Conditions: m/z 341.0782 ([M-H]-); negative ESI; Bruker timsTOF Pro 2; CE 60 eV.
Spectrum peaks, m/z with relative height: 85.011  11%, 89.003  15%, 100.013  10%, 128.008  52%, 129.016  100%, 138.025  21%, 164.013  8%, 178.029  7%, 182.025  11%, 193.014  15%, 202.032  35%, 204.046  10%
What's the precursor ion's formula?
C15H15F2N2O3S-
What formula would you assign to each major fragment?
129.016 C6H3F2O-, 128.008 C6H2F2O-, 89.003 C6HO-
What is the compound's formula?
C15H16F2N2O3S
Structure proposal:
COC(C)c1nc(CN(C)C(=O)c2c(O)cc(F)cc2F)cs1
Can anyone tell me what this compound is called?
2,4-difluoro-6-hydroxy-N-{[2-(1-methoxyethyl)-1,3-thiazol-4-yl]methyl}-N-methylbenzamide
